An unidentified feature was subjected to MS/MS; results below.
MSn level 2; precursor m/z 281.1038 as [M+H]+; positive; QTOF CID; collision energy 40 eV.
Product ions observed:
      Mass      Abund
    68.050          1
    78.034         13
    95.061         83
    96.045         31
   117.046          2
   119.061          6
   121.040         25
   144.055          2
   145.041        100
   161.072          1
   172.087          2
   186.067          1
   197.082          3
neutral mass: 280.0960
precursor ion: C15H13N4O2+
fragments: 145.041 C8H5N2O+, 121.040 C6H5N2O+, 119.061 C7H7N2+, 95.061 C5H7N2+, 78.034 C5H4N+
formula: C15H12N4O2
rdbe: 12
groups: amide; pyridine
smiles: Cc1onc(-c2ccncc2)c1C(=O)Nc1ccncc1
